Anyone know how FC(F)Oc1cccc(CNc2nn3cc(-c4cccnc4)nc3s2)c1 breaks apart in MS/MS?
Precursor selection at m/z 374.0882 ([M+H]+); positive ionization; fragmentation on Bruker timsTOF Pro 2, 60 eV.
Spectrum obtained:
mz = 78.034 int = 3 id = C5H4N+
mz = 79.042 int = 4
mz = 104.050 int = 100 id = C7H6N+
mz = 105.045 int = 20
mz = 118.053 int = 32
mz = 131.049 int = 2
mz = 175.020 int = 3
mz = 176.028 int = 20
mz = 217.042 int = 3
CCS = 194.1
